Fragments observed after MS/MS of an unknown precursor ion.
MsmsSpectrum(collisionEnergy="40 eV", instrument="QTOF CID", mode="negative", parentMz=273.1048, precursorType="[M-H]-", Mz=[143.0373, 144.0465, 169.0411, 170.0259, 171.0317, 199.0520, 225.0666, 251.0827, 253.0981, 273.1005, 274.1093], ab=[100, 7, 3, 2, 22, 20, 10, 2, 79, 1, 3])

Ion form [M-H]-; neutral M computed as 273.1048 + 1.0073 = 274.1121.
Accurate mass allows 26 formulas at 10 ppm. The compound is C15H15FN2O2 (+1.2 ppm, 9 rings plus double bonds).
Which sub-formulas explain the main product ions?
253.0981 C15H13N2O2-, loss of hydrogen fluoride (FH)
225.0666 C13H9N2O2-, loss of C2H5F
199.0520 C11H7N2O2-, loss of C4H7F
171.0317 C10H5NO2-, loss of C5H9FN
143.0373 C9H5NO-, loss of C6H9FNO
Putative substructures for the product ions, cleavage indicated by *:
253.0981 *C1CCCN(C(=O)c2c[nH]c(=O)c3ccccc23)C1
171.0317 *C(=O)c1c[nH]c(=O)c2ccccc12
143.0373 *c1c[nH]c(=O)c2ccccc12
Pretty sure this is O=C(c1c[nH]c(=O)c2ccccc12)N1CCCC(F)C1 - formula checks out as C15H15FN2O2.
